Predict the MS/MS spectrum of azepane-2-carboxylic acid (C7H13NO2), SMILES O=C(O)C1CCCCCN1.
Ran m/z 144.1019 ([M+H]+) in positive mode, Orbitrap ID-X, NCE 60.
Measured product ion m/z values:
intense (above 30% of base peak) at m/z 44.050 [C2H6N+] / 55.054 [C4H7+] / 56.050 [C3H6N+] / 98.097 [C6H12N+].
moderate (5-30%) at m/z 41.039 [C3H5+] / 53.039 [C4H5+] / 69.070 [C5H9+] / 70.065 [C4H8N+] / 79.054 [C6H7+] / 81.070 [C6H9+].
faint (below 5%) at m/z 42.034 [C2H4N+] / 69.057 [C4H7N+].
